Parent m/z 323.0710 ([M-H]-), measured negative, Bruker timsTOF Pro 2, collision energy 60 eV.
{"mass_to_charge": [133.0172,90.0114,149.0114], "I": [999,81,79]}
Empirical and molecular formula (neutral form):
C14H16N2O5S
Major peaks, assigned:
133.0172 C7H3NO2-
Anyone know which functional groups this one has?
sulfonamide, benzene ring, morpholine
Identity:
6-[(3-cyclopropylmorpholin-4-yl)sulfonyl]-2,3-dihydro-1,3-benzoxazol-2-one
SMILES:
O=c1[nH]c2ccc(S(=O)(=O)N3CCOCC3C3CC3)cc2o1
